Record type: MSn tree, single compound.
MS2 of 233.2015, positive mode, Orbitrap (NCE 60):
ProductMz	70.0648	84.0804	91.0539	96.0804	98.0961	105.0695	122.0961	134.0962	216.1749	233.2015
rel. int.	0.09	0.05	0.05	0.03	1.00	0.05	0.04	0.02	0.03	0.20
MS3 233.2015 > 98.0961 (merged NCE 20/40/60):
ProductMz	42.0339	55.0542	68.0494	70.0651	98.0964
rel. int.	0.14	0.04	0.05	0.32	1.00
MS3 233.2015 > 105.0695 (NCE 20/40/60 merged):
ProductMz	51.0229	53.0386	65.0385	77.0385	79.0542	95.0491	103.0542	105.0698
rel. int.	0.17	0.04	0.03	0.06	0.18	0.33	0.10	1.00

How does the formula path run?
C15H25N2+ -(C9H13N)-> C6H12N+
C15H25N2+ -(C7H16N2)-> C8H9+
Precursor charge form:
[M+H]+
Elemental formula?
C15H24N2
Likely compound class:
Lupin alkaloids / Aloperine and related alkaloids
What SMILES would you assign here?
C1=C2CCCNC2C2CC1C1CCCCN1C2
Identify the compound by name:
Aloperine
Reported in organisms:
Sophora jaubertii, Sophora alopecuroides, among others
